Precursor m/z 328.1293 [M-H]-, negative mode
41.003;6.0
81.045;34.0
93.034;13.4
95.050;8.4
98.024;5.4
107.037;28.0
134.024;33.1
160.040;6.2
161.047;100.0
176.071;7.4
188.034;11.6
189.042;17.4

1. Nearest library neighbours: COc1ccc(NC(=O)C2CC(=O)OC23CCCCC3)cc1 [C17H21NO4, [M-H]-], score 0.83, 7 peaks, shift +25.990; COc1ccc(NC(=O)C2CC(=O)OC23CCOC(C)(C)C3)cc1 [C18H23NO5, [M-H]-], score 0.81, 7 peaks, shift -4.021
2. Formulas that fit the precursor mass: C12H20ClN7O2 (-0.4 ppm), C12H28ClN3OS2 (+1.0 ppm), C10H16FN9O3 (+1.7 ppm), C17H19N3O4 (-3.0 ppm); 21 CHNOPSFCl formulas within 5 ppm
3. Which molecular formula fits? C17H19N3O4
4. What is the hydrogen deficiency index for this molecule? 10
5. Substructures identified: amide, methoxy, benzene ring, furan
6. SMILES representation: COc1ccc(NC(=O)CCC(=O)NN=Cc2ccc(C)o2)cc1
7. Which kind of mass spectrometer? Orbitrap ID-X
8. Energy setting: 60% (normalized)
